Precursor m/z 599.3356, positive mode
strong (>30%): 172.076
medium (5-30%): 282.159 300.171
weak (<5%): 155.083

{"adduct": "[2M+H]+", "formula": "C17H21N3O2", "name": "1-ethyl-N-{[(2R)-6-oxopiperidin-2-yl]methyl}-1H-indole-3-carboxamide", "smiles": "CCn1cc(C(=O)NCC2CCCC(=O)N2)c2ccccc21", "instrument": "Bruker timsTOF Pro 2", "collision_energy": "40 eV", "ccs": "237.7"}
